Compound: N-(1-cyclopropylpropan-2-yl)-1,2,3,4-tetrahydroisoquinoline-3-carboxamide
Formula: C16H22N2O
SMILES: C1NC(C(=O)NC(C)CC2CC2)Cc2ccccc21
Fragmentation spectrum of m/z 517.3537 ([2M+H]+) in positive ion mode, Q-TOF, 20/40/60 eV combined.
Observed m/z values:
mass/charge: 83.086, 130.065, 132.081, 259.182
Abundance: 3, 7, 65, 100
